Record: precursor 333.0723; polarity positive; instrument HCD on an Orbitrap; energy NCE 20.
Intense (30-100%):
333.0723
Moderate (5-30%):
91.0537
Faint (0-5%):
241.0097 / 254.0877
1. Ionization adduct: [M+H]+
2. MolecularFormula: C16H16N2O2S2
3. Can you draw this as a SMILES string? c1cccc(CN(C)c2nc3c(S(C)(=O)=O)cccc3s2)c1
